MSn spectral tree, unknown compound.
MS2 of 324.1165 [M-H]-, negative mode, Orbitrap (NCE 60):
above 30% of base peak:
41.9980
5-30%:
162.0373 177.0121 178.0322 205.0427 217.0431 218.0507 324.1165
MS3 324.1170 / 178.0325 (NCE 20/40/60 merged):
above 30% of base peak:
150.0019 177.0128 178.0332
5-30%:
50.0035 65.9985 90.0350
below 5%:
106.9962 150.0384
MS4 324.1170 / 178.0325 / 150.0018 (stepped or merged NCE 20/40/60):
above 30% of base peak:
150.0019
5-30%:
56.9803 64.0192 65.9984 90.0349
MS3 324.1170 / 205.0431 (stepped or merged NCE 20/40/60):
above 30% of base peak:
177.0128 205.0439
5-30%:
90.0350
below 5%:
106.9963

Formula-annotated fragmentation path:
C18H18N3OS-, minus C8H9N gives C10H9N2OS-
1. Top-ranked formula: C18H19N3OS
2. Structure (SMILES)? Cc1ccc(NCc2nc3sc4c(c3c(=O)[nH]2)CCCC4)cc1
3. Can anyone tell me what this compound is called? 2-(4-toluidinomethyl)-5,6,7,8-tetrahydro[1]benzothieno[2,3-d]pyrimidin-4-ol
